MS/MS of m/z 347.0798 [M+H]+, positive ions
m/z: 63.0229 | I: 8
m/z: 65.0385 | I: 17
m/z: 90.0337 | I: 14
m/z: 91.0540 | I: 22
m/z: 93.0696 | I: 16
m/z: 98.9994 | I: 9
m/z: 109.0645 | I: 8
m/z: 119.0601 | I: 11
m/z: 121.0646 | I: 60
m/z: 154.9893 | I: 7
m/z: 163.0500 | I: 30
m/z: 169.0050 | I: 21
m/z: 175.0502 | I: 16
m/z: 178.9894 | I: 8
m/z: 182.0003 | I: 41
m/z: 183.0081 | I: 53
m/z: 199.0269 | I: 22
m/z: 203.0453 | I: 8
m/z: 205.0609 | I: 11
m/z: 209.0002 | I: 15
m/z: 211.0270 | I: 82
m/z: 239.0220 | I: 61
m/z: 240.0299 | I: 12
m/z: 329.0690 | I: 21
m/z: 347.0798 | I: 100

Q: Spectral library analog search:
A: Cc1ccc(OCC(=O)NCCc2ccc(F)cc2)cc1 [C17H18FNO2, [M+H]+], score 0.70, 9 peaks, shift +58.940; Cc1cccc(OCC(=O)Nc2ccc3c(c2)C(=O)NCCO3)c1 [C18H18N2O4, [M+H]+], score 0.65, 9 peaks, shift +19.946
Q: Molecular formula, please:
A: C17H15ClN2O4
Q: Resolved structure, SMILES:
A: Cc1ccc(OCC(=O)NN=Cc2cc3c(cc2Cl)OCO3)cc1
Q: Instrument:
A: Orbitrap ID-X, MSn scans merged into one pseudo-MS2
Q: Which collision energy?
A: stepped or merged NCE 20/30/40/60
